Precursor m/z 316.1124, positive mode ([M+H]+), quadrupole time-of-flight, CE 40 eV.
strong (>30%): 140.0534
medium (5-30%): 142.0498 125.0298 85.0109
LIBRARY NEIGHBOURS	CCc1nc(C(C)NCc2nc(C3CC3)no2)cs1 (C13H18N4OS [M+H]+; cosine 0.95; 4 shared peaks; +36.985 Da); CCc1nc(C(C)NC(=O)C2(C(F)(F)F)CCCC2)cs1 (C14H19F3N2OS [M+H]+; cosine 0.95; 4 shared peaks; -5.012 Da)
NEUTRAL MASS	315.1041
CANDIDATE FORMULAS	C16H17N3O2S (+3.1 ppm), C15H19ClFNO3 (+4.4 ppm), C14H19FNO4P (+4.9 ppm); 48 CHNOPSFCl formulas within 10 ppm
FORMULA	C16H17N3O2S
NAME	2-(2-cyanophenoxy)-N-[1-(2-ethyl-1,3-thiazol-4-yl)ethyl]acetamide
SMILES	CCc1nc(C(C)NC(=O)COc2ccccc2C#N)cs1
